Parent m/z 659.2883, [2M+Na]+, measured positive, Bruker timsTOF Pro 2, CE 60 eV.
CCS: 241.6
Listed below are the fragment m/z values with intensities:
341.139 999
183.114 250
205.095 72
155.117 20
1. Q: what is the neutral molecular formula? C16H19FN4O2
2. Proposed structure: NC1CCN(C(=O)CCCc2nc(-c3ccc(F)cc3)no2)C1
